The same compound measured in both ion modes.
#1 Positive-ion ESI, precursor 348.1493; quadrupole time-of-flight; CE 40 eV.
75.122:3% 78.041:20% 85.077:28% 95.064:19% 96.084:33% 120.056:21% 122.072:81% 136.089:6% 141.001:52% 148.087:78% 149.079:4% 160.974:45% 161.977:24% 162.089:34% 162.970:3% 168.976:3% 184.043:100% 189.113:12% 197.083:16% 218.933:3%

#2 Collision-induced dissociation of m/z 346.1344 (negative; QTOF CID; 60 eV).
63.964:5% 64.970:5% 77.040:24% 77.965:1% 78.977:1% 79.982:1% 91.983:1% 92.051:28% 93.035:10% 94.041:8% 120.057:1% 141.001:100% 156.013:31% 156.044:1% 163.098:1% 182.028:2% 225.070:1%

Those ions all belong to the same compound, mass 347.1420 from 348.1493 as [M+H]+, 347.1417 from 346.1344 as [M-H]-.
1. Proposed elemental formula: C16H21N5O2S
2. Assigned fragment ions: from the [M-H]- precursor, 156.013 C6H6NO2S-; 141.001 C6H5O2S-; 94.041 C4H4N3-; 92.051 C6H6N-; 77.040 C6H5-
3. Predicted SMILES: O=S(=O)(NCCN1CCN(c2cnccn2)CC1)c1ccccc1
